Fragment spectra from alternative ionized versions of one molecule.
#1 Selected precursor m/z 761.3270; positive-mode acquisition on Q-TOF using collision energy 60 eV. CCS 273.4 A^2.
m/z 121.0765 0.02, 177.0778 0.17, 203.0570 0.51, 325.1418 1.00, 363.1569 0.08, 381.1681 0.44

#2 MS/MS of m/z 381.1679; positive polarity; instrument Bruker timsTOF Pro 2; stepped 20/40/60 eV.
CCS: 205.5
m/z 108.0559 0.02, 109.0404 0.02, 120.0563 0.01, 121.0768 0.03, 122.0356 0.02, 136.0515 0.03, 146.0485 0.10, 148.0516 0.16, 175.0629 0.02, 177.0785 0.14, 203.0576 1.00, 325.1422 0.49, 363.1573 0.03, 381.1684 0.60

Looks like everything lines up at 380.1599 from 761.3270 as [2M+H]+; 380.1606 from 381.1679 as [M+H]+ neutral.
Give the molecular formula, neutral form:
C19H20N6O3
Peak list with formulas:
from the [M+H]+ precursor, 325.1422 C16H17N6O2+; 203.0576 C9H7N4O2+; 177.0785 C8H9N4O+
Assigned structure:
CCC(=O)Nc1ccc(NC(=O)c2cnn(-c3ccc(=O)[nH]n3)c2C)cc1C
